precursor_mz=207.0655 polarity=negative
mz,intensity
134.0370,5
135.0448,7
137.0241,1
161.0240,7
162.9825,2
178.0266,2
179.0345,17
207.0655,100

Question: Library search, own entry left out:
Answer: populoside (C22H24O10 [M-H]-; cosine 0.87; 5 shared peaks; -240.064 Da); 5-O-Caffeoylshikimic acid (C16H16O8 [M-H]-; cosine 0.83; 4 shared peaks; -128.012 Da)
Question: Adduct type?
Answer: [M-H]-
Question: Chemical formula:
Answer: C11H12O4
Question: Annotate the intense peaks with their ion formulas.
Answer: 179.0345 C9H7O4-; 161.0240 C9H5O3-; 135.0448 C8H7O2-; 134.0370 C8H6O2-
Question: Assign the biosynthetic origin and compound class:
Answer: Shikimates and Phenylpropanoids / Phenylpropanoids (C6-C3)
Question: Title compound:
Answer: Ethyl caffeate
Question: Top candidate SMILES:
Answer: C(=Cc1ccc(O)c(O)c1)C(=O)OCC
Question: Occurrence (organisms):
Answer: Solanum melongena, Vincetoxicum shaanxiense, Ligularia veitchiana and 13 more
Question: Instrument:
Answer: Orbitrap ID-X
Question: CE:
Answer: NCE 20%
